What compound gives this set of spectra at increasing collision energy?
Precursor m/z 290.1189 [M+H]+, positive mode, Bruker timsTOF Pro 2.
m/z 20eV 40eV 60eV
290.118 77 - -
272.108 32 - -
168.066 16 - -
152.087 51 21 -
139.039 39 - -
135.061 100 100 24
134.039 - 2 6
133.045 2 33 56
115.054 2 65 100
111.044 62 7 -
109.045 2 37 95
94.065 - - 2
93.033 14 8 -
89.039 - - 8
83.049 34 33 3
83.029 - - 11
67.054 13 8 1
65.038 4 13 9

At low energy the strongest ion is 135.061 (C9H8F+), but at high energy 115.054 (C9H7+) outgrows it.
Interpreted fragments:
272.108 C16H15FNO2+; 168.066 C8H10NO3+; 152.087 C9H11FN+; 139.039 C7H7O3+; 135.061 C9H8F+; 133.045 C9H6F+; 115.054 C9H7+; 111.044 C6H7O2+
MolecularFormula:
C16H16FNO3
Report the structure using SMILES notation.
C12(C(=O)O)CC(C(=O)NC3CC3c3cccc(F)c3)(C1)C2
